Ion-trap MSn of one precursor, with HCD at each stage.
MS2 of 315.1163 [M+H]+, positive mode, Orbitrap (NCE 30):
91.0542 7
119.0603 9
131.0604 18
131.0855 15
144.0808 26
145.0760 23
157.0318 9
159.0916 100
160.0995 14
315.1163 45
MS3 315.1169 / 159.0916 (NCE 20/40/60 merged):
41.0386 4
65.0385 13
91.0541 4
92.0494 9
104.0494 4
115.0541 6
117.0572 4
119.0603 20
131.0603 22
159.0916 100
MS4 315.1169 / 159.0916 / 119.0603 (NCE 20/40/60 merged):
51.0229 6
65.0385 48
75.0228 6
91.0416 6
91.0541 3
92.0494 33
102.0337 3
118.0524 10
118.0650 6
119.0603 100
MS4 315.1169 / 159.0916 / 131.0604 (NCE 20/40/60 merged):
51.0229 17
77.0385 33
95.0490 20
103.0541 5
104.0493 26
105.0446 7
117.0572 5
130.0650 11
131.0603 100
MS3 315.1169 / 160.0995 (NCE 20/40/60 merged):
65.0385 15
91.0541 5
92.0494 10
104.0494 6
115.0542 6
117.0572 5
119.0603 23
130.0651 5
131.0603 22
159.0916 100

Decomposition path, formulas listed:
C17H19N2O2S+, minus C7H8O2S gives C10H11N2+, minus C3H4 gives C7H7N2+
C17H19N2O2S+, minus C7H8O2S gives C10H11N2+, minus C2H4 gives C8H7N2+
C17H19N2O2S+, minus C7H7O2S gives C10H12N2+
- Based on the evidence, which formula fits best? C17H18N2O2S
- Identify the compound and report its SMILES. O=S(=O)(NN=C(c1ccccc1)C1CC1)c1ccc(C)cc1
